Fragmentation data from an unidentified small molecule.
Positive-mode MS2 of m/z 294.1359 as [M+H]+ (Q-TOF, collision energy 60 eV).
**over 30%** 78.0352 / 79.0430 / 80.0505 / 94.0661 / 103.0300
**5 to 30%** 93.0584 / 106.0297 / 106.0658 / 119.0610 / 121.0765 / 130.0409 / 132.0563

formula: C16H15N5O
smiles: N#Cc1ccc(N2CCN(C(=O)c3ccncc3)CC2)cn1
